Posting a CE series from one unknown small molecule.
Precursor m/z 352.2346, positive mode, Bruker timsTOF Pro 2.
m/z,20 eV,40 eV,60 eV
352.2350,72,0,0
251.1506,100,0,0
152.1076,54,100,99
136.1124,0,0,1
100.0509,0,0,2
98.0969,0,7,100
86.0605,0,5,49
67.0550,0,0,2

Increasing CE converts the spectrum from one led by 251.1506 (C12H19N4O2+) to one led by 98.0969 (C6H12N+).
- The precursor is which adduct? [M+H]+
- Molecular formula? C17H29N5O3
- Compound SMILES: COC1CCN(C2CCCC2N(C)C(=O)CCn2ncn(C)c2=O)C1
